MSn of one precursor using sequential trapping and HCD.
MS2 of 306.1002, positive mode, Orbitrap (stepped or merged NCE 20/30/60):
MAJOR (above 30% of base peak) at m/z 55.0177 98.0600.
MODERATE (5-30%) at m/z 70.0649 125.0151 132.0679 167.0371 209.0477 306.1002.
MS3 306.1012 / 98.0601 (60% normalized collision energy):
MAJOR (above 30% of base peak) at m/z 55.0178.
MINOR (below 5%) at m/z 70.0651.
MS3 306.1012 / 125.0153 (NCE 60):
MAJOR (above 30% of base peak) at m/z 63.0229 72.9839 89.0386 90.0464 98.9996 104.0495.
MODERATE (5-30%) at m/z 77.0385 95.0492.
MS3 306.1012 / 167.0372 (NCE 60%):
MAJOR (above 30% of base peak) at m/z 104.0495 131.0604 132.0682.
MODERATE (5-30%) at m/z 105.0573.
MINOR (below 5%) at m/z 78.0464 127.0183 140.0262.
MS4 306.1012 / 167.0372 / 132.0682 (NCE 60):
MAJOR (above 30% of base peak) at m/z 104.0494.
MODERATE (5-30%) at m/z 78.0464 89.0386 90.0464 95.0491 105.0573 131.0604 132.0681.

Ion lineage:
C15H17ClN3O2+, minus C10H9ClN2O gives C5H8NO+
C15H17ClN3O2+, minus C8H11N3O2 gives C7H6Cl+
C15H17ClN3O2+, minus C7H9NO2 gives C8H8ClN2+, minus Cl gives C8H8N2+
adduct: [M+H]+
formula: C15H16ClN3O2
smiles: O=C1CCCC(Cc2nc(Cc3cccc(Cl)c3)no2)N1
